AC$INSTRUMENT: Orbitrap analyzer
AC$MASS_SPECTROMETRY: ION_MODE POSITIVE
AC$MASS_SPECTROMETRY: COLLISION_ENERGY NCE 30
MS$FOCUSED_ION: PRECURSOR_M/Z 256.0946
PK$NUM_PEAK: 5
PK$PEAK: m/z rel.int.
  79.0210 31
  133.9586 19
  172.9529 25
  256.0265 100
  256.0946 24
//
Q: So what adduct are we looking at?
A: [M+Na]+
Q: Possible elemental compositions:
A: C13H15NO3 (+0.8 ppm), C11H17F2NS (+1.7 ppm), C6H15N7OS (-2.1 ppm), C10H16FNO4 (-4.1 ppm), C8H16ClN5O (+4.5 ppm)
Q: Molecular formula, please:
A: C13H15NO3
